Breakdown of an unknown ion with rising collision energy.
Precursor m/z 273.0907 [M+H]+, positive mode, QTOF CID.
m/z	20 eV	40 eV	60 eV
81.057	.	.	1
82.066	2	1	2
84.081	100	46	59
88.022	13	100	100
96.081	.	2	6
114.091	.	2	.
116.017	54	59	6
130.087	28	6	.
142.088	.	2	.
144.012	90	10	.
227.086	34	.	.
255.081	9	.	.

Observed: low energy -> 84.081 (C5H10N+) base peak; high energy -> 88.022 (C3H6NS+) base peak.
1. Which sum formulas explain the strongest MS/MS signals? 227.086 C10H15N2O2S+, 144.012 C5H6NO2S+, 130.087 C6H12NO2+, 116.017 C4H6NOS+, 88.022 C3H6NS+, 84.081 C5H10N+
2. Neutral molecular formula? C11H16N2O4S
3. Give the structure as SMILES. CC1(C(=O)O)CCCN1C(=O)CN1CSCC1=O
4. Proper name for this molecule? 2-methyl-1-[2-(4-oxo-1,3-thiazolidin-3-yl)acetyl]pyrrolidine-2-carboxylic acid
